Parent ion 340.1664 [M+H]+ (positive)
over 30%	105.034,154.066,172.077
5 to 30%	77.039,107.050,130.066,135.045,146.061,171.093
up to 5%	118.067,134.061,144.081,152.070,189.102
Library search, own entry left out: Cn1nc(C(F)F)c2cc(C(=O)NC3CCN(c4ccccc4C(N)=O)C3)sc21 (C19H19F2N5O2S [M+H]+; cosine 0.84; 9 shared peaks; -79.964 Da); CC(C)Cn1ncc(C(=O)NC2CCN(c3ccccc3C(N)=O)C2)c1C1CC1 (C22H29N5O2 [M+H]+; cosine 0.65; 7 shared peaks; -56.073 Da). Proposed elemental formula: C19H21N3O3. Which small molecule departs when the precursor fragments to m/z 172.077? C8H12N2O2. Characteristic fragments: 105.034 = benzoyl; 77.039 = phenyl. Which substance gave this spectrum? 2-{3-[2-(2-hydroxyphenyl)acetamido]pyrrolidin-1-yl}benzamide. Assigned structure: NC(=O)c1ccccc1N1CCC(NC(=O)Cc2ccccc2O)C1. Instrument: Bruker timsTOF Pro 2. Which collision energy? 40 eV. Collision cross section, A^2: 181.5.
